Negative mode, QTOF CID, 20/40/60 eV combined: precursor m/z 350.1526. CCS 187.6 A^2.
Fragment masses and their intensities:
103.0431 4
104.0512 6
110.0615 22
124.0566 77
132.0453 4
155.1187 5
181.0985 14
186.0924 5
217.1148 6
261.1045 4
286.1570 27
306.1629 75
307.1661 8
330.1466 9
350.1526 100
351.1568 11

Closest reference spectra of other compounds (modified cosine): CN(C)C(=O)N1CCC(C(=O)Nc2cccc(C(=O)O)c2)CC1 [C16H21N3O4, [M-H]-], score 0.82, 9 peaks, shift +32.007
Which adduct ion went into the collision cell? [M-H]-
Molecular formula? C17H22FN3O4
Formula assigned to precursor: C17H21FN3O4-
Sum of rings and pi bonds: 8
Proper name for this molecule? 5-[1-(dimethylcarbamoyl)piperidine-4-amido]-4-fluoro-2-methylbenzoic acid
Deduced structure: C1(C(=O)Nc2cc(C(=O)O)c(C)cc2F)CCN(C(=O)N(C)C)CC1
